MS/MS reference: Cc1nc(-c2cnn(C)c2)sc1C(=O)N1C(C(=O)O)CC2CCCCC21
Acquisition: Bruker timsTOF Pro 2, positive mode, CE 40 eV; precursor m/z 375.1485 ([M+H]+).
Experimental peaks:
124.1131 120 C8H14N+
125.0178 465
178.0443 273 C8H8N3S+
180.0596 300 C8H10N3S+
206.0392 999 C9H8N3OS+
208.0544 131 C9H10N3OS+
224.0495 419
329.1437 120 C17H21N4OS+
331.1595 714 C17H23N4OS+
347.1548 211 C17H23N4O2S+
375.1496 684 C18H23N4O3S+
